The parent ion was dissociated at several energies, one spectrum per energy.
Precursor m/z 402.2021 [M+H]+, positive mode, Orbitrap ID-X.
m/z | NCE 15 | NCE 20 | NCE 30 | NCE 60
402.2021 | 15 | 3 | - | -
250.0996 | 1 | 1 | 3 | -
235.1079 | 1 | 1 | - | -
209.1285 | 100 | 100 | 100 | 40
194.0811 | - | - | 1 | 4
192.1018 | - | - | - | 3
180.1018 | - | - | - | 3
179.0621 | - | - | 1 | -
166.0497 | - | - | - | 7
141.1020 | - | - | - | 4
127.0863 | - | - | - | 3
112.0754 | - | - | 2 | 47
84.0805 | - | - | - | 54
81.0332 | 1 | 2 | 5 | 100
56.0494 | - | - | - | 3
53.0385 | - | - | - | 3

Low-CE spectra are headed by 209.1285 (C11H17N2O2+); high-CE spectra are headed by 81.0332 (C5H5O+).
fragments: 209.1285 C11H17N2O2+; 112.0754 C6H10NO+; 84.0805 C5H10N+; 81.0332 C5H5O+
formula: C21H27N3O5
smiles: CCOC(=O)c1c(C)[nH]c(C(=O)N2CCCC(C(=O)NCc3ccco3)C2)c1C
name: ETHYL 5-(3-{[(FURAN-2-YL)METHYL]CARBAMOYL}PIPERIDINE-1-CARBONYL)-2,4-DIMETHYL-1H-PYRROLE-3-CARBOXYLATE
